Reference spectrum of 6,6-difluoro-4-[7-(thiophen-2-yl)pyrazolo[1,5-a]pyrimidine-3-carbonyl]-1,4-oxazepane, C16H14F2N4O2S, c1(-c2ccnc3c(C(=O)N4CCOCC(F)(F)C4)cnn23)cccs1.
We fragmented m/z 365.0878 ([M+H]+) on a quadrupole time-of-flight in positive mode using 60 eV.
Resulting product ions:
{"mzs": [228.0230,200.0282,173.0172,146.0063,121.0110,129.0451,156.0564,161.0175,167.0485,109.0109,134.0067,159.0015,122.0101,199.0202],
 "intensities": [100,96,55,26,18,13,13,7,7,6,5,5,4,4],
 "ion": ["C11H6N3OS+","C10H6N3S+","","","","","","","","","","","",""]}
